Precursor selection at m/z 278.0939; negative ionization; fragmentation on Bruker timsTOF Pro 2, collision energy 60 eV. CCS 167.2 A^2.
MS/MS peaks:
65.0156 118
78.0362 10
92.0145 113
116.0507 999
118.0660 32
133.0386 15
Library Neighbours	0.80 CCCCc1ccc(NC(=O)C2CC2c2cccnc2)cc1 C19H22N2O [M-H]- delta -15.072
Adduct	[M-H]-
Formula	C16H13N3O2
Smiles	O=C(c1cc(-c2ccco2)[nH]n1)N1CCc2ccccc21
